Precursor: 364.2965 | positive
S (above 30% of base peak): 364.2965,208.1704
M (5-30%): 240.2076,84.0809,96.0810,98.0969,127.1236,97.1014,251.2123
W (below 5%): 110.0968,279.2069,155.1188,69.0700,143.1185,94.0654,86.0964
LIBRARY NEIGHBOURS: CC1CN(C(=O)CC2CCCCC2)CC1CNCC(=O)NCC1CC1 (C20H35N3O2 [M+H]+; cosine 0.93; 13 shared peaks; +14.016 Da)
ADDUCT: [M+H]+
NEUTRAL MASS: 363.2886
CANDIDATE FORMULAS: C21H37N3O2 (+1.8 ppm), C14H34FN9O (+6.0 ppm), C18H41N3O2S (-7.5 ppm), C26H37N (-9.3 ppm); 12 CHNOPSFCl formulas within 10 ppm
FORMULA: C21H37N3O2
SMILES: CC1CN(C(=O)CC2CCCCC2)CC1CNCC(=O)NCC1CCC1
INSTRUMENT: Bruker timsTOF Pro 2
COLLISION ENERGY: 20/40/60 eV combined
CCS: 201.2
